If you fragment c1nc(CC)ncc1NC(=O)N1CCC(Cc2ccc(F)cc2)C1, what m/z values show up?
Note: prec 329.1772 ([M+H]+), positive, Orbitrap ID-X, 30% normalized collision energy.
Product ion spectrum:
109.076	6	C6H9N2+
150.066	100	C7H8N3O+
180.118	26	C11H15FN+
